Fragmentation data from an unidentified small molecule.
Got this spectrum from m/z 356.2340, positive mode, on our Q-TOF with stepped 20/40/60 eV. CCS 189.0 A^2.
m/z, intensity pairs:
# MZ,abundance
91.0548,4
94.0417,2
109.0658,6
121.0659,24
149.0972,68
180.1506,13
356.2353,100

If [M+H]+ is correct, the neutral compound is 356.2340 - 1.0073 = 355.2267 Da.
Mass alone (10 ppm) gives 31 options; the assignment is C21H29N3O2, error +2.1 ppm, RDBE 9.
Fragment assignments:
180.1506 C10H18N3+, loss of C11H12O2
149.0972 C10H13O+, loss of C11H17N3O
121.0659 C8H9O+, loss of C13H21N3O
109.0658 C7H9O+, loss of C14H21N3O
91.0548 C7H7+, loss of C14H23N3O2
Hit: 2-(4-methoxyphenyl)-2-methyl-1-{3-[(1-methyl-1H-imidazol-2-yl)methyl]piperidin-1-yl}propan-1-one, C21H29N3O2, COc1ccc(C(C)(C)C(=O)N2CCCC(Cc3nccn3C)C2)cc1
